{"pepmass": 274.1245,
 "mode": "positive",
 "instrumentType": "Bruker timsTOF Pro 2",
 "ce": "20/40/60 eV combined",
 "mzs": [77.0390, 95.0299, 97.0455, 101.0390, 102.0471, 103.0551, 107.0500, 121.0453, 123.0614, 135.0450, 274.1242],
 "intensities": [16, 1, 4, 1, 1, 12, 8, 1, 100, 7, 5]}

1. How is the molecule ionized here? [M+H]+
2. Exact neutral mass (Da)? 273.1165
3. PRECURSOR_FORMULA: C16H17FNO2+
4. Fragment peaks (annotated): 135.0450 C8H7O2+; 123.0614 C8H8F+; 77.0390 C6H5+
5. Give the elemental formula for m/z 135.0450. C8H7O2+
6. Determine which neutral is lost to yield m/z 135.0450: C8H10FN
7. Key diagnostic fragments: 77.0390 = phenyl
8. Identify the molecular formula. C16H16FNO2
9. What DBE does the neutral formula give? 9
10. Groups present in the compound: carboxylic acid, secondary amine, benzene ring, aryl fluoride
11. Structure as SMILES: Cc1ccc(F)c(CNCc2ccc(C(=O)O)cc2)c1
12. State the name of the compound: 4-({[(2-fluoro-5-methylphenyl)methyl]amino}methyl)benzoic acid
